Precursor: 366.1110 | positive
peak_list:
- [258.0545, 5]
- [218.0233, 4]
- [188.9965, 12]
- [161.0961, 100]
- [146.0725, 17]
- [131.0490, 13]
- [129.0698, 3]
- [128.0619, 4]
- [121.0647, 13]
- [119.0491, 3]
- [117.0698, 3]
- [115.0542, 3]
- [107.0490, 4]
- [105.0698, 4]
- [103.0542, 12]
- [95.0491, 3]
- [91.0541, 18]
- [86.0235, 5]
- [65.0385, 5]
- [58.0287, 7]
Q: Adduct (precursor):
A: [M+H]+
Q: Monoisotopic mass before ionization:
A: 365.1045
Q: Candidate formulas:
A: C19H16ClN5O (-1.7 ppm), C16H19N3O5S (-2.2 ppm), C15H22F2NO3PS (+3.1 ppm), C20H11N7O (+3.3 ppm), C12H12F5N7O (+3.8 ppm); 55 CHNOPSFCl formulas within 5 ppm
Q: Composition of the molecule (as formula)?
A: C16H19N3O5S
Q: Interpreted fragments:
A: 161.0961 C11H13O+, 146.0725 C10H10O+, 91.0541 C7H7+
Q: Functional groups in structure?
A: carboxylic acid, methoxy, sulfonamide, benzene ring, pyrrolidine, pyrazole
Q: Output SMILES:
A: COc1cccc(C2CCCN2S(=O)(=O)c2cnn(CC(=O)O)c2)c1
Q: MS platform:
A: Orbitrap ID-X, MSn scans merged into one pseudo-MS2
Q: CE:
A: stepped or merged NCE 20/30/40/60
